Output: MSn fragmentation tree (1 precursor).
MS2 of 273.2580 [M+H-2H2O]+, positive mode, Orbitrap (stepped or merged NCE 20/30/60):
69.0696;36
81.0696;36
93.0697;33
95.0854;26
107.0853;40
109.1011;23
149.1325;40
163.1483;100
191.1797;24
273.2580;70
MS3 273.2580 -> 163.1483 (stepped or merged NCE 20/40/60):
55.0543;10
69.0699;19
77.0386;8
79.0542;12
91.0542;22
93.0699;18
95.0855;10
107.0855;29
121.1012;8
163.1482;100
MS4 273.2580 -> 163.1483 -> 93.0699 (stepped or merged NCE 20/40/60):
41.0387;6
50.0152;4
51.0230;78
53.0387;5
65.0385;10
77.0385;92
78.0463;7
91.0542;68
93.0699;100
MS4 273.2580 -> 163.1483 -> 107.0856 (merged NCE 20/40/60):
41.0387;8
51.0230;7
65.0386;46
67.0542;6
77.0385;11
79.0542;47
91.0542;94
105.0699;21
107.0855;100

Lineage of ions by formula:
C20H33+ -(C8H14)-> C12H19+ -(C5H10)-> C7H9+
C20H33+ -(C8H14)-> C12H19+ -(C4H8)-> C8H11+
{"formula": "C20H36O2", "np_class": "Terpenoids > Diterpenoids", "smiles": "C=CC(C)(O)CCC1C(C)(O)CCC2C(C)(C)CCCC21C", "name": "Sclareol", "reported_from": "Salvia sclarea, Cistus creticus and 24 more"}
